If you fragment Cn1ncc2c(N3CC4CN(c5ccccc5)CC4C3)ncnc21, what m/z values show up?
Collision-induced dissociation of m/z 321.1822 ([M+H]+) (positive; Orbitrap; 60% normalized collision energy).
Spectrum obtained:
44.049 12
67.054 9
106.065 11
120.081 46
135.066 100
144.081 9
158.096 7
162.077 30
170.097 10
172.112 6
176.093 12
216.125 9
